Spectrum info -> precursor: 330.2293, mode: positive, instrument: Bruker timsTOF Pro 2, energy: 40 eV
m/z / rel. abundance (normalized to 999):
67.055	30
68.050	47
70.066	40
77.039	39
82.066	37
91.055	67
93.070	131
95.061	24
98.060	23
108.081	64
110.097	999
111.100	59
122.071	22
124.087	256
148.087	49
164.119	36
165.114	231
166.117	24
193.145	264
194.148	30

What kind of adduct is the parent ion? [M+H]+
Neutral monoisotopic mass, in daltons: 329.2216
What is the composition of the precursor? C18H28N5O+
Major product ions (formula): 193.145 C10H17N4+, 165.114 C8H13N4+, 124.087 C6H10N3+, 110.097 C7H12N+, 93.070 C7H9+
Which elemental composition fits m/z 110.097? C7H12N+
Precursor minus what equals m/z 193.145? C8H11NO
Which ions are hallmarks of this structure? 70.066 = pyrrolinium (proline/pyrrolidine immonium)
Q: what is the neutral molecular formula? C18H27N5O
Ring/double-bond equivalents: 8
Functional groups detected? amide; secondary amine; tertiary amine; pyrrolidine; pyrimidine
Structural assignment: CN(Cc1ncccn1)C1CCN(C(=O)C2CCC(C3CC3)N2)C1
